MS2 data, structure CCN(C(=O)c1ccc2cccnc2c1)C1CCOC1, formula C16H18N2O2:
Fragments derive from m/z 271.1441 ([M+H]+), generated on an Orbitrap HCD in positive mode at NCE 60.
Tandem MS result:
MAJOR (above 30% of base peak): 128.0492 [C9H6N+] / 156.0441 [C10H6NO+] / 146.0598 / 130.0649 [C9H8N+]
MODERATE (5-30%): 129.0571 [C9H7N+] / 173.0709 [C10H9N2O+] / 201.1022 [C12H13N2O+] / 155.0601 [C10H7N2+] / 158.0598 [C10H8NO+]
MINOR (below 5%): 167.0730 / 44.0130 / 199.0865 [C12H11N2O+]
